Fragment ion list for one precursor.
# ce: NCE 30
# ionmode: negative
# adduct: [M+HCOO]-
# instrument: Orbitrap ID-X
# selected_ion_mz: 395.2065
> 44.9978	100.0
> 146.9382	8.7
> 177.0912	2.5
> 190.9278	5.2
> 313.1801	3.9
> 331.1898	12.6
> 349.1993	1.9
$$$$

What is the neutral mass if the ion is [M+HCOO]-? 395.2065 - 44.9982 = 350.2083 Da.
Candidates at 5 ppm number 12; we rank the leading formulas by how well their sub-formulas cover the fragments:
C21H31FOS +0.9 ppm, 90%
C18H32F2O2S -2.3 ppm, 88%
C18H29F3O3 +4.0 ppm, 88%
C13H30N6O3S -4.9 ppm, 88%
C20H30O5 -2.9 ppm, 87%
Tied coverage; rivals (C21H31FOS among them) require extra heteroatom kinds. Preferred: C20H30O5, -2.9 ppm, RDBE 6.
Peak-by-peak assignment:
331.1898 C20H27O4-, loss of CH4O3
313.1801 C20H25O3-, loss of CH6O4
What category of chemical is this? Prenol lipids / Diterpenoids
Final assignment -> kamebakaurin, C20H30O5, C=C1C(=O)C23C(O)CC4C(C)(C)CCC(O)C4(CO)C2CCC1C3O
